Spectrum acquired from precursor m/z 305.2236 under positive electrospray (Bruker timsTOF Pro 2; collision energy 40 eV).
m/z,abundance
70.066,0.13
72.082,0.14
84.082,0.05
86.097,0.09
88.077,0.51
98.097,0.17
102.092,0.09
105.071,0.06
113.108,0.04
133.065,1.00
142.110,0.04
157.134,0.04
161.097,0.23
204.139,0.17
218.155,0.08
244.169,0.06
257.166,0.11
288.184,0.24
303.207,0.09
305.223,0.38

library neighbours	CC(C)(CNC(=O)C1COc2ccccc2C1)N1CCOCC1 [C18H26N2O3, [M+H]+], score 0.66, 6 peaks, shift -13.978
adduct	[M+H]+
neutral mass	304.2151
candidate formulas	C15H29FN2O3 (+0.3 ppm), C17H33ClO2 (-1.9 ppm), C18H28N2O2 (+4.1 ppm), C11H25FN8O (+9.2 ppm); 10 CHNOPSFCl formulas within 10 ppm
formula	C18H28N2O2
precursor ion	C18H29N2O2+
fragments	288.184 C17H24N2O2+, 204.139 C13H18NO+, 161.097 C11H13O+, 133.065 C9H9O+, 98.097 C6H12N+, 88.077 C4H10NO+, 72.082 C4H10N+, 70.066 C4H8N+
groups	alcohol; tertiary amine; benzene ring; piperazine
smiles	CC1CN(CCCc2ccc3c(c2)CCO3)CCN1CCO
